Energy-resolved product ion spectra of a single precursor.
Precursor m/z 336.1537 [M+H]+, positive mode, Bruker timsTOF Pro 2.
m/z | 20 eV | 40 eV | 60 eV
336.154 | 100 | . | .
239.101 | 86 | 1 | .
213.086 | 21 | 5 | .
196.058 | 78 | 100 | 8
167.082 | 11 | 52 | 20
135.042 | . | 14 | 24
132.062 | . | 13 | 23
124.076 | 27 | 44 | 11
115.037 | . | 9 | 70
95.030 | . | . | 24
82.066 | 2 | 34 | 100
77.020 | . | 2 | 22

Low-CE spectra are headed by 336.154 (C14H21F3N3O3+); high-CE spectra are headed by 82.066 (C5H8N+).
Formula	C14H20F3N3O3
Smiles	Cc1noc(C)c1C(C)NC(=O)N1CCC(O)(C(F)(F)F)CC1
Name	N-[1-(3,5-dimethyl-1,2-oxazol-4-yl)ethyl]-4-hydroxy-4-(trifluoromethyl)piperidine-1-carboxamide
